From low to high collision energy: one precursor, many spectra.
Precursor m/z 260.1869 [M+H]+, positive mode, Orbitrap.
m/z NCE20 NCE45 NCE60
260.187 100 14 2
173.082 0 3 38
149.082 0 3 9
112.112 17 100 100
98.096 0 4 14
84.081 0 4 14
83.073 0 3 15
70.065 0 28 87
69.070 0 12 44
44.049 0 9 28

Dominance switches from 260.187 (C14H22N5+) to 112.112 (C7H14N+) across the collision energy range.
1. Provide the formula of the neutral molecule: C14H21N5
2. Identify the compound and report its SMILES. CC1CCN(C)CC1N(C)c1ncnc2[nH]ccc12
